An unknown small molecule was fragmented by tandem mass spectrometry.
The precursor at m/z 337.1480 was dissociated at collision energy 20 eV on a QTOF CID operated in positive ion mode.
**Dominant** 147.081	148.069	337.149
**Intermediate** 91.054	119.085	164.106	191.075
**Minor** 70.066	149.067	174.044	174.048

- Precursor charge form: [M+H]+
- Formula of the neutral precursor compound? C16H18F2N4O2
- Report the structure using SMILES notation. N(C(=O)Nc1ccn(CC(F)F)n1)C(C)C1COc2ccccc21
